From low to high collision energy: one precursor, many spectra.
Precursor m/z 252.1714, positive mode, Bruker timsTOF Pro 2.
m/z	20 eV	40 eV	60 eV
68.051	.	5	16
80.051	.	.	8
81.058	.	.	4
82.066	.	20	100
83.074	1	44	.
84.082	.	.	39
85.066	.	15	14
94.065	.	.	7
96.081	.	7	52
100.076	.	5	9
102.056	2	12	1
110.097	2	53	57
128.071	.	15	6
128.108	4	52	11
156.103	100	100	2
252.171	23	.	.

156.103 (C8H14NO2+) dominates at low energy and 82.066 (C5H8N+) at high energy.
Fragmented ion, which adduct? [M+H]+. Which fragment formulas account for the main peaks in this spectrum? 156.103 C8H14NO2+; 128.108 C7H14NO+; 128.071 C6H10NO2+; 110.097 C7H12N+; 102.056 C4H8NO2+; 96.081 C6H10N+; 84.082 C5H10N+; 83.074 C5H9N+. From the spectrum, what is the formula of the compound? C13H21N3O2. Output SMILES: Cc1cc(C)n(C2CCCN(C(C)C(=O)O)C2)n1.
